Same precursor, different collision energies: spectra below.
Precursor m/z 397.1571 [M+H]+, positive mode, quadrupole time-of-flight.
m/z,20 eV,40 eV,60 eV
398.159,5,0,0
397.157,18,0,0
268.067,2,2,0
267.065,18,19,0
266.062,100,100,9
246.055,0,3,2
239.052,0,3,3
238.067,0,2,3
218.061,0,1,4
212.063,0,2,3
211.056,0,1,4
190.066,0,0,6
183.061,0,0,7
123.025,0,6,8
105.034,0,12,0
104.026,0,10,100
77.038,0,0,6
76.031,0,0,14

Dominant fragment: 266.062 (C16H9FNO2+) at low energy, 104.026 (C7H4O+) at high energy.
formula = C22H21FN2O4
smiles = CCN(CC)C(=O)COC(=O)c1ccccc1-c1ncc(-c2ccccc2F)o1
